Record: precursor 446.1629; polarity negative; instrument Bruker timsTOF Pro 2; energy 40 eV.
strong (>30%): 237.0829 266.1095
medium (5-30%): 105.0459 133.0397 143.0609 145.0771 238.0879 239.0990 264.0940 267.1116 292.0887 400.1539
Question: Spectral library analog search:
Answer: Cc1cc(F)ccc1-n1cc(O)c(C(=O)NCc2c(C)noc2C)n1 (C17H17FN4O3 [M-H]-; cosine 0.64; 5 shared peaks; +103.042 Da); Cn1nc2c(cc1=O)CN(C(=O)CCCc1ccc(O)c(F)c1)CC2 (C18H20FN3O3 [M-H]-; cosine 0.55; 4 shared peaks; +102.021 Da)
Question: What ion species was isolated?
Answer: [M+HCOO]-
Question: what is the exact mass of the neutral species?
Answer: 401.1652
Question: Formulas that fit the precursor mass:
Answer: C23H20FN5O (-1.2 ppm), C14H28FN3O7S (+3.7 ppm), C19H26ClF2N3O2 (-8.6 ppm), C16H22F3N7S (+9.3 ppm), C14H32ClN5O2S2 (-9.7 ppm); 106 CHNOPSFCl formulas within 10 ppm
Question: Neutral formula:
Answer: C23H20FN5O
Question: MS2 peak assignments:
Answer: 266.1095 C16H13FN3-; 239.0990 C15H12FN2-; 237.0829 C15H10FN2-
Question: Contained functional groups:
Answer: urea, benzene ring, pyridine, pyrazole, aryl fluoride
Question: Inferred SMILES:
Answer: O=C(NCc1cccnc1)NCc1cn(-c2ccccc2)nc1-c1ccc(F)cc1
